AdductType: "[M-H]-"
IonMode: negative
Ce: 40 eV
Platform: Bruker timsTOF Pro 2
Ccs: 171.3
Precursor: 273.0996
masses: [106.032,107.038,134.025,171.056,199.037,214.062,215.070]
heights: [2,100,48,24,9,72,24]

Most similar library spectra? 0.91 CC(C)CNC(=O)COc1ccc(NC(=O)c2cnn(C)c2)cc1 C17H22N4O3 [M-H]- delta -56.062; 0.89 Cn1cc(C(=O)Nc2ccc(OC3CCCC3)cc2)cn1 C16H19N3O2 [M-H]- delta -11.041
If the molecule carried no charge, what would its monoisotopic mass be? 274.1066
Formulas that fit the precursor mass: C12H22Cl2F2 (+0.8 ppm), C13H14N4O3 (+1.0 ppm), C7H20Cl2N6O (-2.5 ppm), C13H17ClF2N2 (+7.5 ppm); 27 CHNOPSFCl formulas within 10 ppm
Predicted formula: C13H14N4O3
Precursor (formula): C13H13N4O3-
What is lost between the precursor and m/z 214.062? C2H5NO
Deduced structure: C(Oc1ccc(NC(=O)c2cnn(C)c2)cc1)C(N)=O
